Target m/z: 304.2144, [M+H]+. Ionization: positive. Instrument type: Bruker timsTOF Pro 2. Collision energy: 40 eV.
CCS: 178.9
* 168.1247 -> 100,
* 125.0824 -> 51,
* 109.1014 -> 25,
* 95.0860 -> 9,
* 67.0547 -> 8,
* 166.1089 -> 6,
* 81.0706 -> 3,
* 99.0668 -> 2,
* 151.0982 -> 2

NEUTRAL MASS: 303.2059
CANDIDATE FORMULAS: C13H26FN5O2 (+0.2 ppm), C16H25N5O (+4.0 ppm), C13H29N5OS (-7.1 ppm), C15H29NO5 (+8.4 ppm); 8 CHNOPSFCl formulas within 10 ppm
FORMULA: C16H25N5O
PRECURSOR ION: C16H26N5O+
SMILES: C(C(=O)N1CCN(c2nc(C)n[nH]2)CC1)C1CC2CCC1C2
